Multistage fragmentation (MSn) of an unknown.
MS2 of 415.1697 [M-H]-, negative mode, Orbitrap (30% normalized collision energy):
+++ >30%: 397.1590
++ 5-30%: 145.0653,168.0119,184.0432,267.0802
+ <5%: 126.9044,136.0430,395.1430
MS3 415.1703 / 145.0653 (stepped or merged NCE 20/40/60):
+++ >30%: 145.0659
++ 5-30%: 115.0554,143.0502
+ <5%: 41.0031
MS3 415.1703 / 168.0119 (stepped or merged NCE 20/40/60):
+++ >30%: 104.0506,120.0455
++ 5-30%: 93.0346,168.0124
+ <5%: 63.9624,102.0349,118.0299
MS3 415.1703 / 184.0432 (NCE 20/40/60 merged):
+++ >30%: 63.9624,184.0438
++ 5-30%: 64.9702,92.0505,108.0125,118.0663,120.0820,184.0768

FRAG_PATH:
C22H27N2O4S-, minus C12H18N2O3S gives C10H9O-
C22H27N2O4S-, minus C15H21NO2 gives C7H6NO2S-
C22H27N2O4S-, minus C14H17NO2 gives C8H10NO2S-
FORMULA: C22H28N2O4S
SMILES: CCN(CC)S(=O)(=O)c1ccc(CNC(=O)C2(O)CCc3ccccc3C2)cc1
